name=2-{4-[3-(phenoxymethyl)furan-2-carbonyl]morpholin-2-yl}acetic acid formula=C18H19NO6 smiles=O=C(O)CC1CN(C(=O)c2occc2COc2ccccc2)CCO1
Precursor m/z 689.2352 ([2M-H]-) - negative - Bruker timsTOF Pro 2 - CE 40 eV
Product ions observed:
344.116 999 C18H18NO6-
217.050 493 C12H9O4-
93.035 137 C6H5O-
260.092 110 C14H14NO4-
173.061 43 C11H9O2-
218.059 25
Collision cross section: 251.4
